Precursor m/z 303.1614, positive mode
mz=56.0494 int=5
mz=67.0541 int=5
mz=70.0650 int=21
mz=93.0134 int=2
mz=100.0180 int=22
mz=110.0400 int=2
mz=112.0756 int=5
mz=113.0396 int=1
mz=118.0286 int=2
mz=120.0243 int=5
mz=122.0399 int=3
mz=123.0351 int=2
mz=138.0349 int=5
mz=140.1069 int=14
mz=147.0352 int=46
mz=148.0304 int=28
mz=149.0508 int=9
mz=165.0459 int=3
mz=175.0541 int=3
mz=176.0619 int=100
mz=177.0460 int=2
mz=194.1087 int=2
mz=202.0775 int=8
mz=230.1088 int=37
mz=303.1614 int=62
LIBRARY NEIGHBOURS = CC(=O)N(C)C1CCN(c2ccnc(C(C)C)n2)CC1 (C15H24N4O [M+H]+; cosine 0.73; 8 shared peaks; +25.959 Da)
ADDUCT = [M+H]+
FORMULA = C16H19FN4O
RDBE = 9
NAME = N-[1-(7-fluoroquinazolin-4-yl)piperidin-4-yl]-N-methylacetamide
SMILES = CC(=O)N(C)C1CCN(c2ncnc3cc(F)ccc23)CC1
INSTRUMENT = Orbitrap ID-X, MSn scans merged into one pseudo-MS2
COLLISION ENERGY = stepped or merged NCE 20/40/45/60
